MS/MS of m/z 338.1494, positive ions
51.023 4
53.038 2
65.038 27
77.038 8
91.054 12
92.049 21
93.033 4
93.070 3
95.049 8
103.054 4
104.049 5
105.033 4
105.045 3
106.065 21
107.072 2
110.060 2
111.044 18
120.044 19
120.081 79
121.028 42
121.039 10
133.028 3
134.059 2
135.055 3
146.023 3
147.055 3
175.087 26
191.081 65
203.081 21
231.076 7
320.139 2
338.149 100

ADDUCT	[M+H]+
NEUTRAL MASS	337.1426
CANDIDATE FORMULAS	C11H23N5O5S (+0.4 ppm), C19H19N3O3 (-1.5 ppm), C12H25ClN5O2P (-3.9 ppm), C14H22F3N3OS (-4.3 ppm); 26 CHNOPSFCl formulas within 5 ppm
FORMULA	C19H19N3O3
FRAGMENTS	203.081 C11H11N2O2+, 191.081 C10H11N2O2+, 175.087 C10H11N2O+, 120.081 C8H10N+, 120.044 C7H6NO+, 106.065 C7H8N+, 92.049 C6H6N+, 65.038 C5H5+
SMILES	CCc1nnc(-c2cccc(OCC(=O)Nc3ccccc3C)c2)o1
INSTRUMENT	Orbitrap ID-X, MSn scans merged into one pseudo-MS2
COLLISION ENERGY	NCE 20/30/40/60 merged
